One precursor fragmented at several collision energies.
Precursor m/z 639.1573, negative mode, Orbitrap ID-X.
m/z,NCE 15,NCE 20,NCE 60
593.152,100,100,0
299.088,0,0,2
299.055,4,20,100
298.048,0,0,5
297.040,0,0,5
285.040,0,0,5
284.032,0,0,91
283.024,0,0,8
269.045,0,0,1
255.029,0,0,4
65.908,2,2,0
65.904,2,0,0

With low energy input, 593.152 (C27H29O15-) is the prominent product ion; with high energy input, 299.055 (C16H11O6-) is.
1. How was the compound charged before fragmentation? [M+HCOO]-
2. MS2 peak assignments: 593.152 C27H29O15-, 299.055 C16H11O6-, 284.032 C15H8O6-
3. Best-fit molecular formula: C27H30O15
4. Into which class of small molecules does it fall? Phenylpropanoids and polyketides / Flavonoids
5. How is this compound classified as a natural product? Shikimates and Phenylpropanoids / Flavonoids
6. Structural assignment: COc1cc(-c2cc(=O)c3c(O)cc(OC4OC(CO)C(O)C(O)C4OC4OCC(O)(CO)C4O)cc3o2)ccc1O
7. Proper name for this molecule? 3'-Methoxyapiin
